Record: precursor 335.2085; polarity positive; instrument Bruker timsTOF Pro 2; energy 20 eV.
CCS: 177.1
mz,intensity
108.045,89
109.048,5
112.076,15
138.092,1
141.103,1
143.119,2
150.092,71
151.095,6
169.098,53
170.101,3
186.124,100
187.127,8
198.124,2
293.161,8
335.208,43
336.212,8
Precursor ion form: [M+H]+. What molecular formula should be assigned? C17H26N4O3. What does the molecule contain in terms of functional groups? amide; urea; pyridine; piperidine. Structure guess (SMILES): CNC(=O)C1CCN(C(=O)NCc2ccc(OC(C)C)nc2)CC1. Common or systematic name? N4-methyl-N1-{[6-(propan-2-yloxy)pyridin-3-yl]methyl}piperidine-1,4-dicarboxamide.
